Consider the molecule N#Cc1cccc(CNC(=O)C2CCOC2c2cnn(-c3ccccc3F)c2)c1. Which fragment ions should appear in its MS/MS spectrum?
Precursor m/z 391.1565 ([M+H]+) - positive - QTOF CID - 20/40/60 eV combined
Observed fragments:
mz,intensity
89.0392,3
94.0654,4
116.0500,29
122.0408,6
163.0671,3
175.0667,3
188.0870,4
200.0750,2
201.0827,3
203.0981,2
213.0824,2
215.0985,12
233.1088,19
391.1565,100
CCS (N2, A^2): 187.4
